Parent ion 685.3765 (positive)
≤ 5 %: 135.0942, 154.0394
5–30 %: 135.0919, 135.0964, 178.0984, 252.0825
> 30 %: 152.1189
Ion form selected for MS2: [2M+H]+
Which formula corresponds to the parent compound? C19H23FN4O
Report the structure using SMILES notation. O=C(NCC1(c2cccc(F)c2)CC1)N1CCCCC1c1cc[nH]n1
Instrument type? Bruker timsTOF Pro 2
Energy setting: 60 eV
Collision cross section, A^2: 256.2
